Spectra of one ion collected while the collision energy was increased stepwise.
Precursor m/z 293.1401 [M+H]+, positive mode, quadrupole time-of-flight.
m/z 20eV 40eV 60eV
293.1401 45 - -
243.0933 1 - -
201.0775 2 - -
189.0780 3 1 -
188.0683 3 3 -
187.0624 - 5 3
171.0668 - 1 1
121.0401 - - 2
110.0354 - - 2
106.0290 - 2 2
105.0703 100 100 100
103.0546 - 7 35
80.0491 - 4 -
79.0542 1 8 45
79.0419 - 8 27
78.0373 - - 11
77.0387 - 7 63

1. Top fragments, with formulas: 105.0703 C8H9+; 103.0546 C8H7+; 79.0542 C6H7+; 79.0419 C5H5N+; 77.0387 C6H5+
2. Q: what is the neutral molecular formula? C17H16N4O
3. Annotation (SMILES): Cc1ccc(Cn2nccc2NC(=O)c2cccnc2)cc1
